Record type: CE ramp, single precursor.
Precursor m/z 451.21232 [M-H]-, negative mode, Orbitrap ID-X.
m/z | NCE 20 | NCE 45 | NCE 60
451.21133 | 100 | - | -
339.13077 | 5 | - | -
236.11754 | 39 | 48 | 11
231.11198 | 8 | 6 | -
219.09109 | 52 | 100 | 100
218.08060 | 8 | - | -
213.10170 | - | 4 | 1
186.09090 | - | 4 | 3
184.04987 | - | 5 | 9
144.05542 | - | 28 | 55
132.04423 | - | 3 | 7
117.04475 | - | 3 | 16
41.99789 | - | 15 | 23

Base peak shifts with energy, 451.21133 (C28H27N4O2-) first, then 219.09109 (C15H11N2-) at the top of the ramp.
{"fragments": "236.11754 C15H14N3-; 219.09109 C15H11N2-; 144.05542 C8H6N3-; 117.04475 C7H5N2-; 41.99789 CNO-", "formula": "C28H28N4O2", "smiles": "CC(C)C(C(=O)NC(Cc1ccccc1)c1nc2ccccc2[nH]1)N1Cc2ccccc2C1=O"}
